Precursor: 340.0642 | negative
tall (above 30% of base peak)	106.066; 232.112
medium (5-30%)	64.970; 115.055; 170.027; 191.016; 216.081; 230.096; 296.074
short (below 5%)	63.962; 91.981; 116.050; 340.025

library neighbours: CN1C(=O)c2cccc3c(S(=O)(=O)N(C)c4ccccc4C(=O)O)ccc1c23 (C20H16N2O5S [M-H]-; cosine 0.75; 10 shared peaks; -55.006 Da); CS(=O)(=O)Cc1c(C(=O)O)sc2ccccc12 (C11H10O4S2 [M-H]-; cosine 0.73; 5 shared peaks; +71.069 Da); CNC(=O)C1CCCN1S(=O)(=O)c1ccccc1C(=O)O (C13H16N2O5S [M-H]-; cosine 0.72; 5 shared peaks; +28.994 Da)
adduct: [M-H]-
candidate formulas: C13H13ClF5N3 (-1.0 ppm), C15H13F2NO6 (+1.1 ppm), C18H15NO4S (-2.1 ppm), C8H19ClF3N5S2 (-2.3 ppm), C11H20NO7PS (+4.9 ppm); 51 CHNOPSFCl formulas within 5 ppm
formula: C18H15NO4S
precursor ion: C18H14NO4S-
smiles: CN(c1ccccc1C(=O)O)S(=O)(=O)c1cccc2ccccc12
instrument: Orbitrap ID-X
collision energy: NCE 30
